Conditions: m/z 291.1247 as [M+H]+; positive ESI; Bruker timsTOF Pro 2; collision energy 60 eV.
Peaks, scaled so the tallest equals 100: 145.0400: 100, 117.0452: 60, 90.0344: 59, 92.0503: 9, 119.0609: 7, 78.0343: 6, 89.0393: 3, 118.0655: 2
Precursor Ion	C17H15N4O+
Formula	C17H14N4O
Groups	amide; benzene ring; pyridine; indole; pyrazole
Smiles	c1cccc2c(C(=O)Nc3ccc4ccn(C)c4c3)cnn12
